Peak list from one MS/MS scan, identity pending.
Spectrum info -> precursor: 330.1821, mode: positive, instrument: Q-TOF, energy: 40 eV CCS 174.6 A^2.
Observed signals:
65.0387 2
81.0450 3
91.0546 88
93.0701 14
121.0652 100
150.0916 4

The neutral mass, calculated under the [M+H]+ assumption, is 330.1821 - 1.0073 = 329.1748 Da.
A 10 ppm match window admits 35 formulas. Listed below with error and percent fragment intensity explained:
C11H23N9OS +0.6 ppm, 100%
C18H23N3O3 +2.7 ppm, 100%
C16H20FN7 -4.9 ppm, 100%
C18H23N3O3 and C16H20FN7 explain the fragments about equally well. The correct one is C18H23N3O3 (+2.7 ppm, RDBE 9).
My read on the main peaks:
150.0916 C9H12NO+, loss of C9H12N2O2
121.0652 C8H9O+, loss of C10H15N3O2
93.0701 C7H9+, loss of C11H15N3O3
91.0546 C7H7+, loss of C11H17N3O3; benzyl/tropylium
81.0450 C4H5N2+, loss of C14H19NO3
Annotated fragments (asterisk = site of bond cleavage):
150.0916 *N(C)Cc1ccccc1OC
121.0652 *Cc1ccccc1OC
93.0701 *Cc1ccccc1*
91.0546 *Cc1ccccc1*
The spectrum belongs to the C18H23N3O3 compound COc1ccccc1CN(C)C(=O)C1CCCOC1c1cn[nH]c1.
